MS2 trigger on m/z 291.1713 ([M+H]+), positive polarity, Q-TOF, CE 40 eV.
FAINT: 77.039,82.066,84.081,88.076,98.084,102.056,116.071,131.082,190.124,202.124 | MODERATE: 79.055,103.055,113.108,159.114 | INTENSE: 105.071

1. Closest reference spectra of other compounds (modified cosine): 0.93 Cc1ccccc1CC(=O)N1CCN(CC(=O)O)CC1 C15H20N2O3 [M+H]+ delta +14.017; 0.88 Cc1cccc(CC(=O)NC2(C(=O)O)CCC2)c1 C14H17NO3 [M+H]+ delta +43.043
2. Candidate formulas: C15H27ClO3 (-2.9 ppm), C16H22N2O3 (+3.4 ppm), C11H20F2N6O (-9.1 ppm); 16 CHNOPSFCl formulas within 10 ppm
3. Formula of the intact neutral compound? C16H22N2O3
4. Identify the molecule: 2-[4-(2-phenylpropanoyl)-1,4-diazepan-1-yl]acetic acid
5. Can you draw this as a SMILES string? CC(C(=O)N1CCCN(CC(=O)O)CC1)c1ccccc1
